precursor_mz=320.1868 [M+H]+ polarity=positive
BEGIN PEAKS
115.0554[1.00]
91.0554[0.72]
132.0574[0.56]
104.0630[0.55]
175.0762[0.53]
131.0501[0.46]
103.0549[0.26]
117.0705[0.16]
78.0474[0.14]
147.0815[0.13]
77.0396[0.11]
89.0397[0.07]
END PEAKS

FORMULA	C18H25NO4
SMILES	COCC1CC(OC)CN1C(=O)c1ccc(OC)c(C2CC2)c1
NAME	(2S,4S)-1-(3-cyclopropyl-4-methoxybenzoyl)-4-methoxy-2-(methoxymethyl)pyrrolidine
INSTRUMENT	Bruker timsTOF Pro 2
COLLISION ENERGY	60 eV
